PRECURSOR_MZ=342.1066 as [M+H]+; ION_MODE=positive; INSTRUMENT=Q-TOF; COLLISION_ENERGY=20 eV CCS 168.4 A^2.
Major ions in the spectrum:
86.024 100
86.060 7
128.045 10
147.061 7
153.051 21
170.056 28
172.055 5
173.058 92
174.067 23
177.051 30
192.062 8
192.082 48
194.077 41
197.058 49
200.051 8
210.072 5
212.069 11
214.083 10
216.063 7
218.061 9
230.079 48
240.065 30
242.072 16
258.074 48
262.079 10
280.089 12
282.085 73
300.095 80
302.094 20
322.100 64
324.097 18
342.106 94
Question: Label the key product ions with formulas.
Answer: 322.100 C15H14F2N3O3+, 300.095 C13H13F3N3O2+, 282.085 C13H11F3N3O+, 258.074 C12H11F3NO2+, 197.058 C11H8F3+, 192.082 C11H11FNO+, 173.058 C9H8F3+, 86.024 C3H4NO2+
Question: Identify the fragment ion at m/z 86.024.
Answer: C3H4NO2+
Question: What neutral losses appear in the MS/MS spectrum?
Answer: FH (hydrogen fluoride) to 322.100
Question: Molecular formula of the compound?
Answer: C15H14F3N3O3
Question: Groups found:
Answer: amide; alcohol; benzene ring; pyrrolidine; trifluoromethyl
Question: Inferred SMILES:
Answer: Cc1nc(C(=O)N2CC(O)CC2c2ccccc2C(F)(F)F)no1
